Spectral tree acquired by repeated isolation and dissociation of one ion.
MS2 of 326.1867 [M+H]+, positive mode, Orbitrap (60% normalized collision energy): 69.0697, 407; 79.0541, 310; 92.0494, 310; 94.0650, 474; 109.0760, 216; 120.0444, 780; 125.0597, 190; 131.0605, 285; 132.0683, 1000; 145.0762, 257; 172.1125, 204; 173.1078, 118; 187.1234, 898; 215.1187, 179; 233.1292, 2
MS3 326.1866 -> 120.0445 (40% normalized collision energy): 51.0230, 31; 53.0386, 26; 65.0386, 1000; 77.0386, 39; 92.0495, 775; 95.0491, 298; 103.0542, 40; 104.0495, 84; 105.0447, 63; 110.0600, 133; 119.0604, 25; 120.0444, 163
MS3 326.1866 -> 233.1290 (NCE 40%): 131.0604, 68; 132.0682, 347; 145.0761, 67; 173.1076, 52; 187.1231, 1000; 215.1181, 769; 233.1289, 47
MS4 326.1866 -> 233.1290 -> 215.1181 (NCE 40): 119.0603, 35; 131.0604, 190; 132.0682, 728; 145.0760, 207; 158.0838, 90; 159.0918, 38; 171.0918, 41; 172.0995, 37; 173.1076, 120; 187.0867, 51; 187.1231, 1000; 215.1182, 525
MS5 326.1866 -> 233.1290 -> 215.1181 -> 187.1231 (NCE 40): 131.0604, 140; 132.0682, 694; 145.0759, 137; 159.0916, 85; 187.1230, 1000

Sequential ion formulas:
C19H24N3O2+ -(C12H18N2O)-> C7H6NO+
C19H24N3O2+ -(C6H7N)-> C13H17N2O2+ -(H2O)-> C13H15N2O+ -(CO)-> C12H15N2+
FORMULA	C19H23N3O2
SMILES	Nc1ccccc1NC(=O)CCCCCC(=O)Nc1ccccc1
